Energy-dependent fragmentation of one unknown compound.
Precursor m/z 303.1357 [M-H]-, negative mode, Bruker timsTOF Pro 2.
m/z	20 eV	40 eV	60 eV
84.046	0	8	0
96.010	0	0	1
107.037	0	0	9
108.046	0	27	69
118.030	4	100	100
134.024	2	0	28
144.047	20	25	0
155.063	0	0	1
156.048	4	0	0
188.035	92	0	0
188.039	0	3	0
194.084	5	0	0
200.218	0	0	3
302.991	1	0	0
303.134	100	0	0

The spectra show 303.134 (C16H19N2O4-) as the strongest signal at low energy, with 118.030 (C7H4NO-) taking its place at high energy.
Q: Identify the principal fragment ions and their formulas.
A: 188.035 C10H6NO3-; 144.047 C9H6NO-; 134.024 C7H4NO2-; 118.030 C7H4NO-; 108.046 C6H6NO-
Q: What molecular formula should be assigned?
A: C16H20N2O4
Q: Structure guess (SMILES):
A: CC1(C)CN(C(=O)CC2Oc3ccccc3NC2=O)CC1O
Q: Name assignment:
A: 2-[2-(4-hydroxy-3,3-dimethylpyrrolidin-1-yl)-2-oxoethyl]-3,4-dihydro-2H-1,4-benzoxazin-3-one
